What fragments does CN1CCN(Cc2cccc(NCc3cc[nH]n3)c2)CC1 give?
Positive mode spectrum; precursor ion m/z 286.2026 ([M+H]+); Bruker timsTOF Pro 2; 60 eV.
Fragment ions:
    [77.040:19] <C6H5+>
    [79.055:15] <C6H7+>
    [81.046:15] <C4H5N2+>
    [89.039:19] <C7H5+>
    [91.055:37] <C7H7+>
    [106.066:31] <C7H8N+>
    [115.055:19] <C9H7+>
    [116.050:26] <C8H6N+>
    [117.058:20] <C8H7N+>
    [118.065:15] <C8H8N+>
    [131.062:31] <C8H7N2+>
    [144.070:22] <C9H8N2+>
    [145.077:87] <C9H9N2+>
    [146.084:58] <C9H10N2+>
    [157.077:27] <C10H9N2+>
    [159.093:34] <C10H11N2+>
    [169.076:24] <C11H9N2+>
    [170.072:100] <C10H8N3+>
    [184.088:30] <C11H10N3+>
CCS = 163.4
